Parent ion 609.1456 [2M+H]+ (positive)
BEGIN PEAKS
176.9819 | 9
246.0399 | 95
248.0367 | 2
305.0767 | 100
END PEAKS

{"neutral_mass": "304.0693", "formula": "C12H14F2N2O3S", "fragments": "305.0767 C12H15F2N2O3S+", "rdbe": "6", "instrument": "Bruker timsTOF Pro 2", "collision_energy": "20/40/60 eV combined", "ccs": "226.1"}
